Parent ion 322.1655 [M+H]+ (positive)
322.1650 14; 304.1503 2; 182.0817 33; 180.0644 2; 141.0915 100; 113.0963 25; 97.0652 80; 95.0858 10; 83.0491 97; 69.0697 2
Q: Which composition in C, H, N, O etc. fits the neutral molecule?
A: C17H23NO5
Q: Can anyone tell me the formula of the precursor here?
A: C17H24NO5+
Q: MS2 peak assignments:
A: 182.0817 C9H12NO3+, 141.0915 C8H13O2+, 113.0963 C7H13O+, 97.0652 C6H9O+, 83.0491 C5H7O+
Q: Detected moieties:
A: carboxylic acid; amide; benzene ring
Q: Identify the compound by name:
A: 2-{3-methyl-4-[2-(oxan-4-yl)propanamido]phenoxy}acetic acid
Q: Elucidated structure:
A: Cc1cc(OCC(=O)O)ccc1NC(=O)C(C)C1CCOCC1
Q: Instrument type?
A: Bruker timsTOF Pro 2
Q: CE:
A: 20 eV
Q: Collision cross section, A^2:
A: 180.9
